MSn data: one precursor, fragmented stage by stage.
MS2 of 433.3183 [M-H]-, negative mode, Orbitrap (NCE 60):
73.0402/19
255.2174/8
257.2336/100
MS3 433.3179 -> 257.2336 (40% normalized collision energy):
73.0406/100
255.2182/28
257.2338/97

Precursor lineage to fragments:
C24H41N4O3- -(C11H12O2)-> C13H29N4O-
Formula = C24H42N4O3
Smiles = CCCC(=O)NC(Cc1ccc(O)cc1)C(=O)NCCCCCCCNCCCCN
Name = Philanthotoxin-74
